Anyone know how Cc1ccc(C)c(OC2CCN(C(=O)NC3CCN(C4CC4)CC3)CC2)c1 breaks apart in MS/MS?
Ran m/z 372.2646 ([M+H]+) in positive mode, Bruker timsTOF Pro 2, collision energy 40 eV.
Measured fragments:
m/z 84.0809: 11; m/z 96.0813: 4; m/z 105.0703: 6; m/z 110.0604: 6; m/z 122.0971: 6; m/z 124.1126: 45; m/z 135.0811: 12; m/z 161.0967: 5; m/z 167.1185: 100; m/z 204.1024: 7; m/z 206.1548: 3; m/z 232.1340: 5
CCS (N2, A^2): 202.2
